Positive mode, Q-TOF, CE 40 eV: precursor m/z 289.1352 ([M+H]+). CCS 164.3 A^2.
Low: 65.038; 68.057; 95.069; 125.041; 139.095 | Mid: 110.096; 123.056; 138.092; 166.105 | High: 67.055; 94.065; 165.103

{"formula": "C16H17FN2O2", "smiles": "N#CC1(C(=O)N2CCOc3c(F)cccc3C2)CCCC1", "name": "1-(9-fluoro-2,3,4,5-tetrahydro-1,4-benzoxazepine-4-carbonyl)cyclopentane-1-carbonitrile"}
